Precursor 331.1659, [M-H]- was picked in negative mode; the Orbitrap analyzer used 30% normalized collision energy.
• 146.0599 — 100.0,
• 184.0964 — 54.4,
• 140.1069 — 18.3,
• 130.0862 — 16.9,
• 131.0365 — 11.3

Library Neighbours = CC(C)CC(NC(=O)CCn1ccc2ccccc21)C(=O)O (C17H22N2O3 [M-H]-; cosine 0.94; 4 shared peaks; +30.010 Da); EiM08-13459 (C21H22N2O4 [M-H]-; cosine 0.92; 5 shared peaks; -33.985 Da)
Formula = C18H24N2O4
Smiles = COc1cccc2ccn(CCC(=O)NC(CC(C)C)C(=O)O)c12
